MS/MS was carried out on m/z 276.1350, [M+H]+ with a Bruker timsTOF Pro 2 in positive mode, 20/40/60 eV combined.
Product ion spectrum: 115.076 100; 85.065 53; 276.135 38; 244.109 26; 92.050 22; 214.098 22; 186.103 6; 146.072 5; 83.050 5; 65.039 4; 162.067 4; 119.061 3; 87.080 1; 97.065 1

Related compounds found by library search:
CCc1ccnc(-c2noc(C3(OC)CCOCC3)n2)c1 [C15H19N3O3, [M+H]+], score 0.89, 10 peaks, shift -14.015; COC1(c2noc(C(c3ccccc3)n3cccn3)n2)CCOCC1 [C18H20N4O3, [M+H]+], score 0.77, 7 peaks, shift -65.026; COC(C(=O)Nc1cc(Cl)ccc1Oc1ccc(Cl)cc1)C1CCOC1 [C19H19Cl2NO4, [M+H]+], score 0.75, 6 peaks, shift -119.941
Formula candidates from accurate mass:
C14H17N3O3 (+2.7 ppm), C12H14FN7 (-6.4 ppm), C14H17F4N (-7.2 ppm), C14H20ClF2N (+9.0 ppm); 17 CHNOPSFCl formulas within 10 ppm
Anyone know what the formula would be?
C14H17N3O3
Write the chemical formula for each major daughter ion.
244.109 C13H14N3O2+; 115.076 C6H11O2+; 85.065 C5H9O+
Annotated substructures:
methoxy, pyridine
Suggested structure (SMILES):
COC1(c2nc(-c3cccc(C)n3)no2)CCOCC1
